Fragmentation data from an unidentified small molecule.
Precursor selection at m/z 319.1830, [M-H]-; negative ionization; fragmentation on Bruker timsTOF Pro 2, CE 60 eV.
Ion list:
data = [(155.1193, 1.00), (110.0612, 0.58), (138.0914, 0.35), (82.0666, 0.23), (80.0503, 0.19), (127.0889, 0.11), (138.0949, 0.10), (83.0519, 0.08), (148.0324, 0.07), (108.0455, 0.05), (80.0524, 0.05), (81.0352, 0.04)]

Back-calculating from [M-H]-, 319.1830 + 1.0073 yields a neutral mass of 320.1903 Da.
The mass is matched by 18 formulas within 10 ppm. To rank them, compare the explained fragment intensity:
C18H25FN2O2 +0.8 ppm, 98%
C15H26F2N2O3 -2.7 ppm, 98%
C18H28N2OS -6.1 ppm, 98%
C13H28N4O3S +6.4 ppm, 98%
Fragments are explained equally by C18H25FN2O2 and C15H26F2N2O3; identified formula C18H25FN2O2 (+0.8 ppm, RDBE 7).
MS2 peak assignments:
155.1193 C8H15N2O-, loss of C10H9FO
148.0324 C9H5FO-, loss of C9H19N2O
138.0914 C8H12NO-, loss of C10H12FNO
127.0889 C6H11N2O-, loss of C12H13FO
110.0612 C6H8NO-, loss of C12H16FNO
108.0455 C6H6NO-, loss of C12H18FNO
83.0519 C5H7O-, loss of C13H17FN2O
82.0666 C5H8N-, loss of C13H16FNO2
80.0503 C5H6N-, loss of C13H18FNO2
The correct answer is N-ethyl-1-[3-(3-fluorophenyl)butanamido]cyclopentane-1-carboxamide, C18H25FN2O2, SMILES CCNC(=O)C1(NC(=O)CC(C)c2cccc(F)c2)CCCC1.
